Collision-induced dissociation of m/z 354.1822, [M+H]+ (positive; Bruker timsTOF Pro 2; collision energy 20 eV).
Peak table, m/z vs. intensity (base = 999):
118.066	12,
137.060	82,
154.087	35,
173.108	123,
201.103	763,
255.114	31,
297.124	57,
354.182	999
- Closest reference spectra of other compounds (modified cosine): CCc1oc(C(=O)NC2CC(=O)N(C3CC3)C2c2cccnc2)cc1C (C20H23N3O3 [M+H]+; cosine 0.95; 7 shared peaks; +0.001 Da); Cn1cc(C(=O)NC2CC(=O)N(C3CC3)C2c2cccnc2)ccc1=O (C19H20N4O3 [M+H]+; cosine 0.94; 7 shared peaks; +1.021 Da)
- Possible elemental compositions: C20H23N3O3 (+2.8 ppm), C15H21F2N7O (-7.5 ppm), C17H24F5NO (-8.2 ppm); 45 CHNOPSFCl formulas within 10 ppm
- Formula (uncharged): C20H23N3O3
- Which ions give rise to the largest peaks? 297.124 C17H17N2O3+; 201.103 C12H13N2O+; 173.108 C11H13N2+; 154.087 C8H12NO2+; 137.060 C8H9O2+
- how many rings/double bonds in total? 11
- Structure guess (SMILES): o1ccc(C(C)C)c1C(=O)NC1CC(=O)N(C2CC2)C1c1cccnc1
- Title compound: N-[(2S,3R)-1-cyclopropyl-5-oxo-2-(pyridin-3-yl)pyrrolidin-3-yl]-3-(propan-2-yl)furan-2-carboxamide
